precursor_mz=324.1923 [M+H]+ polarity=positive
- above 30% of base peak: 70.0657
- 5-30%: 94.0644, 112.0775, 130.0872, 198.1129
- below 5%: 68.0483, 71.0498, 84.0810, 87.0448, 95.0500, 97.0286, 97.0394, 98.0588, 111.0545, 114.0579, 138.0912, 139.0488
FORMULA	C16H25N3O4
FRAGMENTS	130.0872 C6H12NO2+; 94.0644 C6H8N+; 70.0657 C4H8N+
SMILES	CC(C)(C)c1noc(CCCC(=O)N2CCCC2CC(=O)O)n1
NAME	2-{1-[4-(3-tert-butyl-1,2,4-oxadiazol-5-yl)butanoyl]pyrrolidin-2-yl}acetic acid
INSTRUMENT	Bruker timsTOF Pro 2
COLLISION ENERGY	60 eV
CCS	176.2
